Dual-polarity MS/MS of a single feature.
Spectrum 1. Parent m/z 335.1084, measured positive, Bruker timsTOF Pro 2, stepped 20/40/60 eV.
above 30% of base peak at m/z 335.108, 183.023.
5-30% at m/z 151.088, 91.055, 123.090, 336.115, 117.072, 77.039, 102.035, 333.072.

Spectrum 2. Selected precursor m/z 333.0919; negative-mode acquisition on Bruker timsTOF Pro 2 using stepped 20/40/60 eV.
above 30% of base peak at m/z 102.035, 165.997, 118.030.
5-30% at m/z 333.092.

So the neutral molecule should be 334.1011 from 335.1084 as [M+H]+; 334.0992 from 333.0919 as [M-H]-.
Formula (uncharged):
C16H18N2O4S
Which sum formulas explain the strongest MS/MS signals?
from the [M-H]- precursor, 165.997 C7H4NO2S-, 102.035 C7H4N-
Structural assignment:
N#Cc1ccccc1S(=O)(=O)N1C(C(=O)O)CC2CCCCC21
Identify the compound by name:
(2S,3aS,7aS)-1-(2-cyanobenzenesulfonyl)-octahydro-1H-indole-2-carboxylic acid
